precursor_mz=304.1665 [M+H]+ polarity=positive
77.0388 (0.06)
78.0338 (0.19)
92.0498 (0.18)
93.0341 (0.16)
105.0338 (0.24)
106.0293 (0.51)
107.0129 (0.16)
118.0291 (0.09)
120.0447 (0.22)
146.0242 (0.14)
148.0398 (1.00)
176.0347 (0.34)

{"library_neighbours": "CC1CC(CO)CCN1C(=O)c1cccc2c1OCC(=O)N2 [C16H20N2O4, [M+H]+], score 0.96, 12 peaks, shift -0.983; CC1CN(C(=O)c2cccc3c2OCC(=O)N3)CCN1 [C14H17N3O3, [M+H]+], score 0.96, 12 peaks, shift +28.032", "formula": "C16H21N3O3", "fragments": "176.0347 C9H6NO3+, 148.0398 C8H6NO2+, 120.0447 C7H6NO+, 106.0293 C6H4NO+, 105.0338 C7H5O+, 93.0341 C6H5O+, 92.0498 C6H6N+, 78.0338 C5H4N+", "diagnostic_ions": "105.0338 = benzoyl; 77.0388 = phenyl", "rdbe": "8", "smiles": "CCC1CN(C)CCN1C(=O)c1cccc2c1OCC(=O)N2", "instrument": "Bruker timsTOF Pro 2", "collision_energy": "60 eV", "ccs": "172.1"}
